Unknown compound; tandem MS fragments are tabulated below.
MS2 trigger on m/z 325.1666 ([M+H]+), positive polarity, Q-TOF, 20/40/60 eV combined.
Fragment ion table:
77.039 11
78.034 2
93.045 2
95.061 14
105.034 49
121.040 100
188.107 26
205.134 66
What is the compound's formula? C18H20N4O2
Structure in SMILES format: O=C(Nc1ccncc1)NC1CCCN(C(=O)c2ccccc2)C1
